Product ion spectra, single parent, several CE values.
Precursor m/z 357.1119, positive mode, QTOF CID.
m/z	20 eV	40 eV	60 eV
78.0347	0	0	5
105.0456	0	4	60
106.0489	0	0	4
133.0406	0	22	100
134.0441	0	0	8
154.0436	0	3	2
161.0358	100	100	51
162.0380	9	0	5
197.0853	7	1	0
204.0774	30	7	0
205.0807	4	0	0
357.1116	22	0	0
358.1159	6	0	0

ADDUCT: [M+H]+
FORMULA: C18H17ClN4O2
SMILES: O=C(c1ccc2[nH]c(=O)[nH]c2c1)N1CCNC(c2ccccc2Cl)C1
